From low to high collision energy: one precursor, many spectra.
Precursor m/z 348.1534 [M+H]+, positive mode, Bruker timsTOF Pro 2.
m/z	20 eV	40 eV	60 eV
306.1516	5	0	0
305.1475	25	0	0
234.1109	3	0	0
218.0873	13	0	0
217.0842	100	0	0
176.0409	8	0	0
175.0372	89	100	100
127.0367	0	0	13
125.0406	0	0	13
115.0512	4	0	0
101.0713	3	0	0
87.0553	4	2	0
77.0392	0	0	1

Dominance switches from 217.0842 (C11H12F3O+) to 175.0372 (C8H6F3O+) across the collision energy range.
1. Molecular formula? C15H20F3N3O3
2. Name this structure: 2-(carbamoylamino)-N-{[4-(propan-2-yloxy)-2-(trifluoromethyl)phenyl]methyl}propanamide
3. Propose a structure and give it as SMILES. CC(C)Oc1ccc(CNC(=O)C(C)NC(N)=O)c(C(F)(F)F)c1
